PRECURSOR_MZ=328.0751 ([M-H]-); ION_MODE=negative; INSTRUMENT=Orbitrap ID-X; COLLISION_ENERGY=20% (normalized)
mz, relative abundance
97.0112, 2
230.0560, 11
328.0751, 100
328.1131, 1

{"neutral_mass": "329.0834", "formula": "C16H15N3O3S", "smiles": "CCOC(=O)c1cnn2ccc(NC(=O)c3cc(C)cs3)cc12"}
